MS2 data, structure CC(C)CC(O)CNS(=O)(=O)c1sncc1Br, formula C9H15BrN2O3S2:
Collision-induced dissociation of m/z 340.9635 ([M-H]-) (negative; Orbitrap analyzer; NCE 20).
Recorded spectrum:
340.963=100
177.896=39
78.918=38
178.054=31
161.901=22
91.981=21
64.970=20
114.092=5
147.953=2
